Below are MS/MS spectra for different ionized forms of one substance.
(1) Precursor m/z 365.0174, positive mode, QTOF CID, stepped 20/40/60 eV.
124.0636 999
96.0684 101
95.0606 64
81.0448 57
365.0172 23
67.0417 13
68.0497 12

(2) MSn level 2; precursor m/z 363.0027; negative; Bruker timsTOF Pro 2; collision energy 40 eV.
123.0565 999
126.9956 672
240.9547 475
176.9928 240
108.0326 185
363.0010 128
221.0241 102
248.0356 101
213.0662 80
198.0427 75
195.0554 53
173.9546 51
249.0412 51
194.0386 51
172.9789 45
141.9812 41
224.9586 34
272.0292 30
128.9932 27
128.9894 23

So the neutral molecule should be 364.0101 from 365.0174 as [M+H]+; 364.0100 from 363.0027 as [M-H]-.
FORMULA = C13H11ClF2N2O4S
FRAGMENTS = from the [M-H]- precursor, 240.9547 C7H4ClF2O3S-; 173.9546 C6H3ClO2S-; 126.9956 C6H4ClO-; 123.0565 C6H7N2O-; 108.0326 C5H4N2O-
SMILES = Cn1cccc(NS(=O)(=O)c2ccc(OC(F)F)c(Cl)c2)c1=O
